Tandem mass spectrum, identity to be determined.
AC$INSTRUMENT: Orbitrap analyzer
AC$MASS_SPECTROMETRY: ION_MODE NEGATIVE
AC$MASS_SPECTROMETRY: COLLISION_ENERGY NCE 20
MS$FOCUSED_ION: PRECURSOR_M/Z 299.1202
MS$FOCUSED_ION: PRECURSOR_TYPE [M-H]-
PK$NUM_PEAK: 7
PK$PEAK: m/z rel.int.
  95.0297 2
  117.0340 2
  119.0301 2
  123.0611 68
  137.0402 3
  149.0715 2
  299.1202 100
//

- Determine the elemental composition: C17H17FN2O2
- Structure, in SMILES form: CC(C(=O)Nc1cnc2c(c1)COCC2)c1cccc(F)c1
